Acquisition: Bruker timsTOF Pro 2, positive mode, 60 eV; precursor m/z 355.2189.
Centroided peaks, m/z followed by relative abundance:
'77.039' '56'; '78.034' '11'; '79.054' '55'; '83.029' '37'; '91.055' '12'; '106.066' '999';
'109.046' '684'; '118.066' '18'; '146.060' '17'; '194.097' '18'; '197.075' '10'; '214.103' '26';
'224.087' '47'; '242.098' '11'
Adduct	[M+H]+
Formula	C22H27FN2O
Smiles	CN(Cc1ccccc1NC(=O)Cc1ccccc1F)C1CCCCC1
